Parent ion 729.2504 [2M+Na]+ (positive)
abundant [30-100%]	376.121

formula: C18H19N5OS
instrument: Bruker timsTOF Pro 2
collision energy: 20/40/60 eV combined
ccs: 271.3
